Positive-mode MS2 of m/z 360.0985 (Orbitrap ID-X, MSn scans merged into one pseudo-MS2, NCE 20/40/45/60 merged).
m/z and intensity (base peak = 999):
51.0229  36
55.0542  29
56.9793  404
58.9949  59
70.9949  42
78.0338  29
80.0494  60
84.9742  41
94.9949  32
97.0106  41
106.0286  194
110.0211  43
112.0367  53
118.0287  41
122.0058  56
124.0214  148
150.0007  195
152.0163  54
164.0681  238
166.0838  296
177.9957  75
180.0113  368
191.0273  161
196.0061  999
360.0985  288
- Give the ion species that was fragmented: [M+H]+
- Write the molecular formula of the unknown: C15H16F3N3O2S
- Give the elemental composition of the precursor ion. C15H17F3N3O2S+
- Assign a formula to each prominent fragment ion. 180.0113 C8H6NO2S+; 166.0838 C7H11F3N+; 164.0681 C7H9F3N+; 150.0007 C7H4NOS+; 106.0286 C6H4NO+
- Resolved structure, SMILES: O=C(NCC1CCN(CC(F)(F)F)C1)c1csc(-c2ccoc2)n1
